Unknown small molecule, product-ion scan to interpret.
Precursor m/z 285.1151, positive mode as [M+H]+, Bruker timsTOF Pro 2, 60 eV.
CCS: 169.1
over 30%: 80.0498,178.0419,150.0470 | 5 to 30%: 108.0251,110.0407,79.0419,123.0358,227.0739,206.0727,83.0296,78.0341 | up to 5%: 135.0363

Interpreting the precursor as [M+H]+ gives M = 285.1151 - 1.0073, i.e. 284.1078 Da.
29 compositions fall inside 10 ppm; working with C15H13FN4O (+1.7 ppm; RDBE 11).
Fragment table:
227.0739 C12H8FN4+, loss of C3H6O
206.0727 C10H9FN3O+, loss of C5H5N
178.0419 C8H5FN3O+, loss of C7H9N
150.0470 C7H5FN3+, loss of C8H9NO
135.0363 C7H4FN2+, loss of C8H10N2O
80.0498 C5H6N+, loss of C10H8FN3O
78.0341 C5H4N+, loss of C10H10FN3O
Annotation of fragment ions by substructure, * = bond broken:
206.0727 *C(=O)Nc1nc2cc(F)ccc2n1CC
178.0419 *C(=O)Nc1nc2cc(F)ccc2n1*
150.0470 *Nc1nc2cc(F)ccc2n1*
135.0363 *c1nc2cc(F)ccc2n1*
It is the C15H13FN4O compound drawn as CCn1c(NC(=O)c2ccncc2)nc2cc(F)ccc21.
